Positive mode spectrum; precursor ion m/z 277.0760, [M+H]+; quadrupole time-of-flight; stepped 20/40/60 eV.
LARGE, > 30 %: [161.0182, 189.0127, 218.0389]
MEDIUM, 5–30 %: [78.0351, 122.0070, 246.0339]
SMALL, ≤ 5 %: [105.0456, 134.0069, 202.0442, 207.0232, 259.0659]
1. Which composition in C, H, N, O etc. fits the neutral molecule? C12H12N4O2S
2. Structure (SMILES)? CNC(=O)CNC(=O)c1csc(-c2ccccn2)n1
